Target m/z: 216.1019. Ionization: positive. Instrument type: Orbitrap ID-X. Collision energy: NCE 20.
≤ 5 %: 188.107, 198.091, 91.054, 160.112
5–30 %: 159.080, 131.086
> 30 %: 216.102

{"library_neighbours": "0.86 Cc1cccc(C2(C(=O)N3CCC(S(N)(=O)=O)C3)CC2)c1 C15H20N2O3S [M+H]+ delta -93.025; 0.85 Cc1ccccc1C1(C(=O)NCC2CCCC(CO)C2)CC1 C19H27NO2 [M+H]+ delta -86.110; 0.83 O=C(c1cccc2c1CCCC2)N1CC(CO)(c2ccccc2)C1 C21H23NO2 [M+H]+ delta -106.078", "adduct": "[M+H-H2O]+", "neutral_mass": "233.1052", "candidate_formulas": "C13H15NO3 (0.0 ppm), C11H17F2NS (+0.9 ppm), C7H16N5O2P (+4.4 ppm), C10H16FNO4 (-4.9 ppm); 6 CHNOPSFCl formulas within 5 ppm", "formula": "C13H15NO3", "fragments": "188.107 C12H14NO+, 159.080 C11H11O+, 131.086 C10H11+", "name": "3-benzyl-1-methyl-2-oxopyrrolidine-3-carboxylic acid", "smiles": "CN1CCC(Cc2ccccc2)(C(=O)O)C1=O"}
